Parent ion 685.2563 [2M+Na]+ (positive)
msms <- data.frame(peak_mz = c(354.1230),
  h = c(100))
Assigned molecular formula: C17H18FN3O3. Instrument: Bruker timsTOF Pro 2. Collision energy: 60 eV. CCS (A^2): 248.1.
